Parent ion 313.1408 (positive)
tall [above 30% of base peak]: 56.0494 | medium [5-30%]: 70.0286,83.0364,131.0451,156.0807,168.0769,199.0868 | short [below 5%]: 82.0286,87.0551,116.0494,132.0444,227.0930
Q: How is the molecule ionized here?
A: [M+H]+
Q: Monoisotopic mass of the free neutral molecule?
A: 312.1335
Q: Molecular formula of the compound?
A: C15H16N6O2
Q: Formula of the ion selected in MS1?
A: C15H17N6O2+
Q: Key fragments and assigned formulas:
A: 227.0930 C12H11N4O+, 168.0769 C7H10N3O2+, 83.0364 C4H5NO+, 70.0286 C3H4NO+, 56.0494 C3H6N+
Q: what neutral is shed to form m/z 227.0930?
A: C3H6N2O
Q: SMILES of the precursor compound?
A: O=C1NCCN1C(=O)N1CC(n2cc(-c3ccccc3)nn2)C1
Q: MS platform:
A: Orbitrap ID-X
Q: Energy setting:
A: NCE 30
